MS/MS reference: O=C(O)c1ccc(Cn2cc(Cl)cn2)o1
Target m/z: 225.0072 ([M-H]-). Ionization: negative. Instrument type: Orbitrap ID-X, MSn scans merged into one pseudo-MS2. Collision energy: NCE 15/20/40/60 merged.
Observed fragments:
64.007 <32>
65.014 <84>
73.980 <125>
100.991 <1000>
181.017 <50>
